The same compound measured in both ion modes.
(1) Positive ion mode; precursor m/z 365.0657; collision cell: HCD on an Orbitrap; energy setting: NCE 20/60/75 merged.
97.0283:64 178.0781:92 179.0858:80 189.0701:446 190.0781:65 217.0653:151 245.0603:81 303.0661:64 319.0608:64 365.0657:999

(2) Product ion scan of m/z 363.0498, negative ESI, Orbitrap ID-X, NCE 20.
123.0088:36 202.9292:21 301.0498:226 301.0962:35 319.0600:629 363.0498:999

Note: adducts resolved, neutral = 364.0584 from 365.0657 as [M+H]+, 364.0571 from 363.0498 as [M-H]-.
Elemental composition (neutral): C20H12O7
Which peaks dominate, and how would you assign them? from the [M+H]+ precursor, 319.0608 C19H11O5+, 303.0661 C19H11O4+, 97.0283 C5H5O2+
Assigned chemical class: Benzopyrans / 1-benzopyrans
Identify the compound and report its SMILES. O=C1OC2(c3ccccc31)c1ccc(O)c(O)c1Oc1c2ccc(O)c1O
Record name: Gallein
